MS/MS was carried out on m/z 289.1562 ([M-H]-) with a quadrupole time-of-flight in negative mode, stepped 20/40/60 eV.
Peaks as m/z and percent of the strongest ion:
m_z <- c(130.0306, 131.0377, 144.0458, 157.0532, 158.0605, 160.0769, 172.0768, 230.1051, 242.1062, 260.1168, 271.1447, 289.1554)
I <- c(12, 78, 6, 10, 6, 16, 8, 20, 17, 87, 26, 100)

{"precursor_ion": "C16H21N2O3-", "fragments": "271.1447 C16H19N2O2-, 260.1168 C14H16N2O3-, 131.0377 C8H5NO-", "neutral_losses": "H2O (water) to 271.1447", "formula": "C16H22N2O3", "groups": "amide; alcohol; benzene ring; indole", "smiles": "CCCN(CCO)C(=O)c1cc2ccc(OCC)cc2[nH]1"}
